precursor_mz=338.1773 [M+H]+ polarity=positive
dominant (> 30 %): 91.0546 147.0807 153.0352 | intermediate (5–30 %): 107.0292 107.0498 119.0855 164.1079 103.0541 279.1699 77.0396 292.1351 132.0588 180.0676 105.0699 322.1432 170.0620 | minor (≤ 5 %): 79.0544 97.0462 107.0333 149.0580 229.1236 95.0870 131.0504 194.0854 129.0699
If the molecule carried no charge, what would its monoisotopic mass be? 337.1689. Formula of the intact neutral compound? C18H24FNO4. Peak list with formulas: 153.0352 C8H6FO2+; 107.0292 C7H4F+; 91.0546 C7H7+. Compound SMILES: CCOC1CC(NC(=O)c2ccc(CO)c(F)c2)C12CCOCC2. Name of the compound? N-[(1R,3R)-3-ethoxy-7-oxaspiro[3.5]nonan-1-yl]-3-fluoro-4-(hydroxymethyl)benzamide. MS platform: Bruker timsTOF Pro 2. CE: 20/40/60 eV combined. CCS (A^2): 182.5.
